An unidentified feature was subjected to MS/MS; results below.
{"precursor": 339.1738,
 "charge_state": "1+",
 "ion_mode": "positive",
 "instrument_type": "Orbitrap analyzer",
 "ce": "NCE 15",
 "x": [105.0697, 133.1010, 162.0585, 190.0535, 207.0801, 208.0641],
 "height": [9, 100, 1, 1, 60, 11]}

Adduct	[M+H]+
Formula	C17H26N2O3S
Smiles	C1CCN(S(C)(=O)=O)CC1C(=O)NC(CC)c1ccc(C)cc1
